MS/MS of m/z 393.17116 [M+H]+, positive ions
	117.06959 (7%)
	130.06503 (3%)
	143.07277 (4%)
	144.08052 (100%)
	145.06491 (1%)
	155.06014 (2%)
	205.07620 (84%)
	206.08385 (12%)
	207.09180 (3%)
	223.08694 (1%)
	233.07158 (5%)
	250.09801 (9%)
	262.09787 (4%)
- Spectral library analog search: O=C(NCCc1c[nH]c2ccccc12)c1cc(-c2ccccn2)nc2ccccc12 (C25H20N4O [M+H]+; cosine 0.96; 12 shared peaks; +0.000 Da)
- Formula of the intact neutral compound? C25H20N4O
- Give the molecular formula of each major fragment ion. 206.08385 C14H10N2+, 205.07620 C14H9N2+, 144.08052 C10H10N+
- In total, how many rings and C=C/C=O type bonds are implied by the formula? 18
- Chemical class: Quinolines and derivatives / Quinoline carboxamides
- In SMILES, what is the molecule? O=C(NCCc1c[nH]c2ccccc12)c1cc(-c2cccnc2)nc2ccccc12
- Which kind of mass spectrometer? Orbitrap ID-X
- Energy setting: NCE 60%
